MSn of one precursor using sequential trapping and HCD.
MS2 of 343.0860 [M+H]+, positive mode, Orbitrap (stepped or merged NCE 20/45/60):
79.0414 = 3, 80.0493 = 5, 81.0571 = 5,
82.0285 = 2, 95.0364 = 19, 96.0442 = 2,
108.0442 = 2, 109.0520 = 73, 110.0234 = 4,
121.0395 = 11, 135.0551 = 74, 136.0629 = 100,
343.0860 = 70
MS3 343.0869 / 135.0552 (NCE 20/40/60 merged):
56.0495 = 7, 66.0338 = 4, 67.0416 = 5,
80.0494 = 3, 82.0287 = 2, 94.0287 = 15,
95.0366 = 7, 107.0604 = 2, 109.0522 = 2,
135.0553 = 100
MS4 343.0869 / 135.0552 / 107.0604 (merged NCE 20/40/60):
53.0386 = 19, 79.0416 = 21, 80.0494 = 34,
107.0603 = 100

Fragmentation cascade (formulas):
C16H15N4O3S+, minus C9H8N2O2S gives C7H7N2O+, minus CO gives C6H7N2+
{"formula": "C16H14N4O3S", "smiles": "O=S(=O)(c1cnn(-c2ccccc2)c1)N1CCOc2ccncc21", "name": "1-phenyl-4-{2H,3H,4H-pyrido[4,3-b][1,4]oxazine-4-sulfonyl}-1H-pyrazole"}
